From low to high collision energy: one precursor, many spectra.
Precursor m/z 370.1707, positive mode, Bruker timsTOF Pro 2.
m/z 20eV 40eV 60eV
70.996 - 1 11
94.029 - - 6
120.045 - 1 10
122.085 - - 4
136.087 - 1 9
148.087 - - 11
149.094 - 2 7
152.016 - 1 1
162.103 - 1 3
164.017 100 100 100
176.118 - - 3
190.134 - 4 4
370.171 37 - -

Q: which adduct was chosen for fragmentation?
[M+H]+
Which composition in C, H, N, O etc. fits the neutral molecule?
C19H23N5OS
Connectivity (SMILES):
n1cnc(N2CCCC(NCc3cnc(-c4ccco4)s3)C2)cc1CC
